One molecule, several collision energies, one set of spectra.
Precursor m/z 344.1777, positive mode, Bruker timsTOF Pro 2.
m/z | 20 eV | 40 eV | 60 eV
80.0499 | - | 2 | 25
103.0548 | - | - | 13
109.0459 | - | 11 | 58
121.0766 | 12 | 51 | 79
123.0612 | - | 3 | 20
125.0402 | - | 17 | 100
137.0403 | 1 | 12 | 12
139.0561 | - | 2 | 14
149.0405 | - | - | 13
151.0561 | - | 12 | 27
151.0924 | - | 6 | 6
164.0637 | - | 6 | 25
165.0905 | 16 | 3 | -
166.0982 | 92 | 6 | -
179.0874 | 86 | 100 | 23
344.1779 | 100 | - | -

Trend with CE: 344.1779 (C19H23FN3O2+) dominant early, 125.0402 (C7H6FO+) dominant late.
1. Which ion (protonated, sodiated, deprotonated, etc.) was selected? [M+H]+
2. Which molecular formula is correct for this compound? C19H22FN3O2
3. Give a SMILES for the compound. CN(Cc1ccncc1)C(=O)NC1CC(C)(C)Oc2cc(F)ccc21
